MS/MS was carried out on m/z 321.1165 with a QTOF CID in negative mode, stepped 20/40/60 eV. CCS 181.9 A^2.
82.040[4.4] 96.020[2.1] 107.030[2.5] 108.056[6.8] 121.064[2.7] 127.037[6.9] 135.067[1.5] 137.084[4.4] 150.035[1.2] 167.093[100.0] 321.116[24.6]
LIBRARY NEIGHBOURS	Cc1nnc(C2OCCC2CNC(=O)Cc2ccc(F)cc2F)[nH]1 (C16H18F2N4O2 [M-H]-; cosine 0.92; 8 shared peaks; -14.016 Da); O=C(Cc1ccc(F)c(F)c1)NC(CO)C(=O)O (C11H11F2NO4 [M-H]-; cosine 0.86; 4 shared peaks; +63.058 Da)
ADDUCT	[M-H]-
CANDIDATE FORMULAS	C15H24F2OS2 (+0.3 ppm), C15H16F2N4O2 (-1.1 ppm), C21H14N4 (+6.0 ppm); 52 CHNOPSFCl formulas within 10 ppm
FORMULA	C15H16F2N4O2
GROUPS	amide, benzene ring, aryl fluoride
SMILES	c1cc(F)c(CC(=O)NCC2CCOC2c2ncn[nH]2)cc1F
